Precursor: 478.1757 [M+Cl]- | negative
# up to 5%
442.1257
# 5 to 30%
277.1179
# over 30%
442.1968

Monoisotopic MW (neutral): 443.2056. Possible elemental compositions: C18H32F3N3O4S (-0.6 ppm), C17H35Cl2N5O4 (-0.7 ppm), C23H29N3O6 (+1.5 ppm), C24H27F6N (+3.5 ppm), C18H35FNO8P (-4.8 ppm); 67 CHNOPSFCl formulas within 5 ppm. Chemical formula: C23H29N3O6. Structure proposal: Cc1cc(C(C(=O)N2CC(O)CC2C(=O)NC(CC(=O)O)c2ccccc2)C(C)C)on1. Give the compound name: VHL Ligand 8. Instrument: Orbitrap ID-X. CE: NCE 20%.
